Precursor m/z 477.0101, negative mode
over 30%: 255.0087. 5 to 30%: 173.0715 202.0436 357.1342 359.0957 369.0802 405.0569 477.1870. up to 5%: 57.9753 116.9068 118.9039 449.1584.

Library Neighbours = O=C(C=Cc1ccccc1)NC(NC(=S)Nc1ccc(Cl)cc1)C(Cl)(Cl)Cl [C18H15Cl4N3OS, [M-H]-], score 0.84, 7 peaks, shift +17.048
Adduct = [M-H]-
Formula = C21H17Cl3N4OS
Fragments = 369.0802 C21H13N4OS-, 359.0957 C20H15N4OS-, 173.0715 C10H9N2O-
Rdbe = 14
Class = Cinnamic acids and derivatives / Cinnamic acid amides
Groups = amide; aniline nitrogen; benzene ring; pyridine
Smiles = O=C(C=Cc1ccccc1)NC(NC(=S)Nc1cccc2cccnc12)C(Cl)(Cl)Cl
Name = salubrinal
Instrument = Orbitrap ID-X
Collision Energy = 15% (normalized)
